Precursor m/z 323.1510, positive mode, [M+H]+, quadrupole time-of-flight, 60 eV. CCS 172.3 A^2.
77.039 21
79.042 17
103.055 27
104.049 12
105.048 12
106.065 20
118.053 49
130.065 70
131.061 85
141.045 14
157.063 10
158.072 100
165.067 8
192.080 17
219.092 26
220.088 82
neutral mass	322.1430
formula	C18H18N4O2
precursor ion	C18H19N4O2+
fragments	158.072 C9H8N3+, 130.065 C9H8N+, 106.065 C7H8N+, 103.055 C8H7+, 77.039 C6H5+
groups	ester; methoxy; aniline nitrogen; benzene ring; pyridine; pyrazole
smiles	COC(=O)c1cc(NCc2c[nH]nc2-c2cccnc2)ccc1C
